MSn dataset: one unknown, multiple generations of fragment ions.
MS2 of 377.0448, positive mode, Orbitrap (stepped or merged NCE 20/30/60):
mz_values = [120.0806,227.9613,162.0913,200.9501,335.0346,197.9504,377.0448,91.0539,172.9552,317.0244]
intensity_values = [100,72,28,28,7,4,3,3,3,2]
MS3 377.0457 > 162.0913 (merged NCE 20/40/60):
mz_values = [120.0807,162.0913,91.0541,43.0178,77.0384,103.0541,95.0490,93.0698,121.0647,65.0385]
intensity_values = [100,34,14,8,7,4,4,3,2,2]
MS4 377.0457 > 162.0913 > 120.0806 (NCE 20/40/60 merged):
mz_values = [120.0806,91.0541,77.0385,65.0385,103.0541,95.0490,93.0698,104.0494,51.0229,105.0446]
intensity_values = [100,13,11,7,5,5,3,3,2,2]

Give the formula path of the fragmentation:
C18H15Cl2N2O3+ -(C8H3Cl2NO2)-> C10H12NO+ -(C2H2O)-> C8H10N+
{"adduct": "[M+H]+", "formula": "C18H14Cl2N2O3", "smiles": "CC(=O)N(CN1C(=O)c2cc(Cl)c(Cl)cc2C1=O)c1ccccc1C"}
